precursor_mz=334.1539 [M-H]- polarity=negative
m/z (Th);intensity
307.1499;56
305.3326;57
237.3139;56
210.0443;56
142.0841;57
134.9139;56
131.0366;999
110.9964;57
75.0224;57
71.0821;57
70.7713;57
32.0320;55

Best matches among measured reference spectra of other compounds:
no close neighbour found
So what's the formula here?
C20H21N3O2
Which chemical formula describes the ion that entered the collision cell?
C20H20N3O2-
What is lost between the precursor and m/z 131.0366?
C12H15N2O
Name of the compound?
N-cyclopropyl-6-methoxy-N-[1-(pyridin-3-yl)ethyl]-1H-indole-2-carboxamide
Structural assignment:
COc1ccc2cc(C(=O)N(C3CC3)C(C)c3cccnc3)[nH]c2c1
MS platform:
Bruker timsTOF Pro 2
Collision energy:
stepped 20/40/60 eV
CCS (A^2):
192.7
